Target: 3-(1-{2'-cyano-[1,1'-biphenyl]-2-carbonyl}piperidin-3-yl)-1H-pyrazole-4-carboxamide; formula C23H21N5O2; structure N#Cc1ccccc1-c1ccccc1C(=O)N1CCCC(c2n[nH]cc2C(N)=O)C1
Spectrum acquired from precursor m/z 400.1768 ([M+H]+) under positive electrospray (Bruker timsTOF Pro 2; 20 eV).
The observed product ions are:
strong (>30%): 206.061 [C14H8NO+] 400.178 [C23H22N5O2+]
medium (5-30%): 177.115 [C9H13N4+] 383.152 [C23H19N4O2+]
Ion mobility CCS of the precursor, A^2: 189.7
